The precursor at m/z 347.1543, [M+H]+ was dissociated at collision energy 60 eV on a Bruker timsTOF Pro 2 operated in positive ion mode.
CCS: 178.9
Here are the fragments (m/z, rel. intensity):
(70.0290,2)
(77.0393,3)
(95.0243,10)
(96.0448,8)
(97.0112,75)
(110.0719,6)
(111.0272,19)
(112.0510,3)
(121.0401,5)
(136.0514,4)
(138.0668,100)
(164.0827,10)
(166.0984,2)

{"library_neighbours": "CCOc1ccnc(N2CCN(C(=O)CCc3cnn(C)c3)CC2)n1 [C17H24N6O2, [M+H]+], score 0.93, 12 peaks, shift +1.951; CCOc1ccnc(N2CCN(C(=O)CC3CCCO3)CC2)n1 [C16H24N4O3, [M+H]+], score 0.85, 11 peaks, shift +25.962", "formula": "C17H22N4O2S", "fragments": "138.0668 C6H8N3O+, 111.0272 C6H7S+, 97.0112 C5H5S+", "smiles": "CCOc1ccnc(N2CCN(C(=O)CCc3ccsc3)CC2)n1"}
